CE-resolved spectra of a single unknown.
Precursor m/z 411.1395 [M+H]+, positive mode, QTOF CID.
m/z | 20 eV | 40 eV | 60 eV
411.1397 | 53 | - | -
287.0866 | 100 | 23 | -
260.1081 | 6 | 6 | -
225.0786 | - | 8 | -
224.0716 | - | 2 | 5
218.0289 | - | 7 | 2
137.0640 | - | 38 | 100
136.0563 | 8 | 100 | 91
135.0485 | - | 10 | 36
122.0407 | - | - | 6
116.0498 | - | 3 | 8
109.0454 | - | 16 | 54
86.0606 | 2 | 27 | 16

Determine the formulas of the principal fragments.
287.0866 C12H16FN2O3S+; 136.0563 C8H7FN+; 109.0454 C7H6F+; 86.0606 C4H8NO+
What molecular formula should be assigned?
C19H23FN2O5S
Putative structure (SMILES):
C1CN(S(=O)(=O)c2cc(NCCOc3ccc(OC)cc3)ccc2F)CCO1
